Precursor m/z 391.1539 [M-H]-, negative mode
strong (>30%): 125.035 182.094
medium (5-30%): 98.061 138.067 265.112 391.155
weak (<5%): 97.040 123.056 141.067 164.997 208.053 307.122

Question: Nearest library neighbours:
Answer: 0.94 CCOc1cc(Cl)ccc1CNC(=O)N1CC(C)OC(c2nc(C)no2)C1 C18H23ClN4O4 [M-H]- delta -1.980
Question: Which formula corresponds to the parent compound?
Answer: C19H25ClN4O3
Question: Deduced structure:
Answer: Cc1noc(C2CN(C(=O)NC(c3ccccc3Cl)C(C)C)CC(C)O2)n1
Question: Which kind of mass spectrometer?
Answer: Bruker timsTOF Pro 2
Question: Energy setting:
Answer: 20/40/60 eV combined
Question: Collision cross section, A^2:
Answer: 200.5
